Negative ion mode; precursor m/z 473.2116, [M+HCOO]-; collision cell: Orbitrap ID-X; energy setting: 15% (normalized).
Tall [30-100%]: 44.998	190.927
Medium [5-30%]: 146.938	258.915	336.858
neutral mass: 428.2136
formula: C22H26F2N6O
smiles: CC(C)n1c(N2CC3CN(C(=O)c4cn(C)nc4C(F)F)CC3C2)nc2ccccc21
